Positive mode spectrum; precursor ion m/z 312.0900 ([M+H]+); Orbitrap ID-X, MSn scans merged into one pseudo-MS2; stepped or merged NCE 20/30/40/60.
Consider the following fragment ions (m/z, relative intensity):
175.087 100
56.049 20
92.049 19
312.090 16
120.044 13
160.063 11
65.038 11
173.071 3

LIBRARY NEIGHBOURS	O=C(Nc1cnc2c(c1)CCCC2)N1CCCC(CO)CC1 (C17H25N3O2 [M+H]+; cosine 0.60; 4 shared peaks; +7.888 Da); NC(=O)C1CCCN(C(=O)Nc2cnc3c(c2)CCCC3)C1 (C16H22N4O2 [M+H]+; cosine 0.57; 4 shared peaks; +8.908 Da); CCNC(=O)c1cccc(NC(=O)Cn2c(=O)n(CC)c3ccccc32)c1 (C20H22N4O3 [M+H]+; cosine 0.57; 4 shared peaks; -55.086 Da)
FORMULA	C17H14ClN3O
RDBE	12
SMILES	CCc1nc2ccccc2c(=O)n1N=Cc1ccc(Cl)cc1
